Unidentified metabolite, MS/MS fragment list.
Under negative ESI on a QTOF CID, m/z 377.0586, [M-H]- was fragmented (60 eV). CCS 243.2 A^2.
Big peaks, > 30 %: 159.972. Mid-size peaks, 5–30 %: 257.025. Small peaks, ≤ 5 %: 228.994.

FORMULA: C17H16Cl2N4O2
SMILES: O=C(Nc1cc(Cl)cc(Cl)c1)C1CCCN1C(=O)Nc1ccncc1
